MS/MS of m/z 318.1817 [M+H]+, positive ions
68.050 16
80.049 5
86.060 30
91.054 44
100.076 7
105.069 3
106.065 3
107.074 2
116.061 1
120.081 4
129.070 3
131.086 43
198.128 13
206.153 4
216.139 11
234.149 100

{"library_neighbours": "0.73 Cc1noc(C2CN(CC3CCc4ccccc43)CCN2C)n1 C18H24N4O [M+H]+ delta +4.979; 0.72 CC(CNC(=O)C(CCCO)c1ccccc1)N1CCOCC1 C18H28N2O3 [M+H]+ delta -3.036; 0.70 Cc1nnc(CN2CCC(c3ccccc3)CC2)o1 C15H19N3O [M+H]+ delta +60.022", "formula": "C17H23N3O3", "fragments": "234.149 C14H20NO2+, 131.086 C10H11+, 91.054 C7H7+", "smiles": "Cc1noc(C2CC(O)CN2CC(O)CCc2ccccc2)n1", "instrument": "Bruker timsTOF Pro 2", "collision_energy": "40 eV", "ccs": "175.2"}
